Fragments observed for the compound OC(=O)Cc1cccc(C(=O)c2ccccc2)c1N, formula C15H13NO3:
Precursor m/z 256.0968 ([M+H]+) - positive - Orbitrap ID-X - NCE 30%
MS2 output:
mz,intensity
105.0334,11
160.0392,6
210.0912,100
238.0862,5
